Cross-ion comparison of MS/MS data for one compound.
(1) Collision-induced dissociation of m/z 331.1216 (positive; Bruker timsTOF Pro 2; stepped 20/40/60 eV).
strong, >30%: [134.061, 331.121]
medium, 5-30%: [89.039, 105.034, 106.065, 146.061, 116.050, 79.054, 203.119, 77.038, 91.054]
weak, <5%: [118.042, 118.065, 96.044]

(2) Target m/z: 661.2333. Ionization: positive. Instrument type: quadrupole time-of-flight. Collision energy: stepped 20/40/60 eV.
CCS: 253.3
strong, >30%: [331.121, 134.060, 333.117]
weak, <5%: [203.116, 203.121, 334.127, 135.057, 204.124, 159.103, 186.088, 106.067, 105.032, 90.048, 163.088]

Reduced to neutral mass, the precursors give 330.1143 from 331.1216 as [M+H]+; 330.1130 from 661.2333 as [2M+H]+.
1. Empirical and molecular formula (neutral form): C18H19ClN2O2
2. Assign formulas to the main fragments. from the [M+H]+ precursor, 146.061 C9H8NO+; 134.061 C8H8NO+; 106.065 C7H8N+; 105.034 C7H5O+; 89.039 C7H5+
3. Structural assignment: NCc1ccc(C(=O)N2CCC(Oc3ccccc3Cl)C2)cc1
